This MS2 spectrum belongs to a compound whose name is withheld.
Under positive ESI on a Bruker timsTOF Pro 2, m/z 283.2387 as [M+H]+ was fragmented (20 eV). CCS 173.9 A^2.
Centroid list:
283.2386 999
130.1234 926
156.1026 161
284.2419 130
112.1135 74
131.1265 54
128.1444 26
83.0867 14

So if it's [M+H]+, the molecule itself is 283.2387 - 1.0073 = 282.2314 Da.
How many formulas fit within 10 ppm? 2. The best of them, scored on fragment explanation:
C16H30N2O2 +2.5 ppm, 87%
C9H27FN8O +7.9 ppm, 80%
Formula C16H30N2O2 matches the most product ion signal (+2.5 ppm, 3 rings plus double bonds).
Key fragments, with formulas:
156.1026 C8H14NO2+, loss of C8H17N
130.1234 C7H16NO+, loss of C9H15NO
112.1135 C7H14N+, loss of C9H17NO2
Formula C16H30N2O2 - structure O=C(NCC1CCCCCC1)N1CCCC(CO)CC1.
